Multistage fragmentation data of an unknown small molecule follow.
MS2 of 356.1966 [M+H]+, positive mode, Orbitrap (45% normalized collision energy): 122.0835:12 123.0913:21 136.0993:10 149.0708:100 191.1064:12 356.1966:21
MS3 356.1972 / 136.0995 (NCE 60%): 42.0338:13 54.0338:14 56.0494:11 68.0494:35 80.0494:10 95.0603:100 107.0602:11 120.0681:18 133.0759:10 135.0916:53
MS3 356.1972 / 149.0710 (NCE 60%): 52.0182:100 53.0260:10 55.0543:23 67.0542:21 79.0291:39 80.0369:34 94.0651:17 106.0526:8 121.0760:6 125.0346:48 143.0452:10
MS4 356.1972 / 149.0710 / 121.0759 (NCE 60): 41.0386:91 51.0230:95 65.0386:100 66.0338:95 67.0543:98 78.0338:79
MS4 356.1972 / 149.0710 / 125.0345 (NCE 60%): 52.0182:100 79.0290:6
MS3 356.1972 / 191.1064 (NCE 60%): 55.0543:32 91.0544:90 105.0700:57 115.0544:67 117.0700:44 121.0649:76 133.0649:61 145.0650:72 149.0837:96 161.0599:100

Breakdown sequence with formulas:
C20H26N3O3+, minus C12H17NO2 gives C8H9N2O+, minus CO gives C7H9N2+
C20H26N3O3+, minus C8H11N3O gives C12H15O2+
FORMULA: C20H25N3O3
SMILES: COc1ccc(C2CCCN2C(=O)c2cnc3n2CCCC3)c(OC)c1
